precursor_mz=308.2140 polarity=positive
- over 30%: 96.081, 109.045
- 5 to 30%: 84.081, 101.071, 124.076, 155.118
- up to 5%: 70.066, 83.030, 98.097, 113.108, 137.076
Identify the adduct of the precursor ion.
[M+H]+
Exact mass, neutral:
307.2060
Which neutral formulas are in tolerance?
C14H27F2N3O2 (-1.3 ppm), C17H26FN3O (+2.4 ppm), C10H23F2N9 (+7.4 ppm); 11 CHNOPSFCl formulas within 10 ppm
Which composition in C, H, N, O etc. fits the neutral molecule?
C17H26FN3O
Is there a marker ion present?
109.045 = fluorobenzyl, 84.081 = tetrahydropyridinium (piperidine type)
What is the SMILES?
CCC(NC1CCN(CC(=O)NC)CC1)c1cccc(F)c1
Which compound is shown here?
2-(4-{[1-(3-fluorophenyl)propyl]amino}piperidin-1-yl)-N-methylacetamide
Instrument:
Bruker timsTOF Pro 2
CE:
40 eV
CCS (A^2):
172.9
